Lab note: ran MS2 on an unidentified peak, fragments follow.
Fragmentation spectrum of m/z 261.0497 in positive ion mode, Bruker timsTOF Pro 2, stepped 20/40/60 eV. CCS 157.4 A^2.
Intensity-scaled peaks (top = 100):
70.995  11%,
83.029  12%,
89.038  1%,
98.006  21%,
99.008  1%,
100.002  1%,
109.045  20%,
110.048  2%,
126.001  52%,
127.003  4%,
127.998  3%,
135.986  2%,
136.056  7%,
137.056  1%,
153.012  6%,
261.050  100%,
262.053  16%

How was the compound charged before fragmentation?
[M+H]+
Formula:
C13H9FN2OS
What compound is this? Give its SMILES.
c12ccsc1c(Oc1ccc(F)c(C)c1)ncn2
